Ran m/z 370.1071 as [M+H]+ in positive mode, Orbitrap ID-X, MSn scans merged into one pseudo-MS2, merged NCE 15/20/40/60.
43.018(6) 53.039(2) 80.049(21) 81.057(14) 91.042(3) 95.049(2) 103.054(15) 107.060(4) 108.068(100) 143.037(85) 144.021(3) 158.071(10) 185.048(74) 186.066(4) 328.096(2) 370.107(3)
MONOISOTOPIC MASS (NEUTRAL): 369.0993. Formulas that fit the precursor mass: C14H25FNO3PS2 (+0.2 ppm), C18H16ClN5O2 (+1.5 ppm), C13H21F2N3O3S2 (+1.6 ppm), C14H24ClNO6S (-4.0 ppm), C16H20FN3O2S2 (+4.7 ppm); 61 CHNOPSFCl formulas within 5 ppm. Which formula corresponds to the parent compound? C18H16ClN5O2. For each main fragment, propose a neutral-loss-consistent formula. 186.066 C10H8N3O+, 185.048 C8H10ClN2O+, 158.071 C9H8N3+, 143.037 C6H8ClN2+, 43.018 C2H3O+. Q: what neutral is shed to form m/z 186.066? C8H9ClN2O. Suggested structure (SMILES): CC(=O)Nc1cc(NC(=O)Cc2cnn(-c3ccccc3)n2)ccc1Cl.
